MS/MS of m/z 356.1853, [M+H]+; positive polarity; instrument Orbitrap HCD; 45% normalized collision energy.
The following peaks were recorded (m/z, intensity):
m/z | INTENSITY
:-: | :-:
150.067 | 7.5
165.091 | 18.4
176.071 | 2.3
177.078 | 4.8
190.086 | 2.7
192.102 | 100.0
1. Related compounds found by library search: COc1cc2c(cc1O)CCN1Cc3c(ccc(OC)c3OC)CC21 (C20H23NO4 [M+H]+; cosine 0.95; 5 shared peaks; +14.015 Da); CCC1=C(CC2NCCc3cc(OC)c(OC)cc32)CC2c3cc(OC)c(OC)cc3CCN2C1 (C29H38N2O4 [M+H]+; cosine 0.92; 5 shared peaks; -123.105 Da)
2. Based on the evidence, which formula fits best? C21H25NO4
3. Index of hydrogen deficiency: 10
4. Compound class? Alkaloids and derivatives / Protoberberine alkaloids and derivatives
5. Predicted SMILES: COc1cc2c(cc1OC)C1Cc3ccc(OC)c(OC)c3CN1CC2
6. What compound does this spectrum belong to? Rotundine
7. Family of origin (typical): Papaveraceae
